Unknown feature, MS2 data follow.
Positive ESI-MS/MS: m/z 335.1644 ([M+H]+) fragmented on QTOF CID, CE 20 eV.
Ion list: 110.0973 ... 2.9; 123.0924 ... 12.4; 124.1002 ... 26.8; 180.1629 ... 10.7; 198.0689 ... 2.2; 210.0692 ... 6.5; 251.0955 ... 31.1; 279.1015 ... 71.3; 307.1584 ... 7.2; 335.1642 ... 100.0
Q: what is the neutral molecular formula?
C17H23ClN4O
Elucidated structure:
CC(C)(C)n1cc(CN2CCC(Oc3ccccc3Cl)C2)nn1
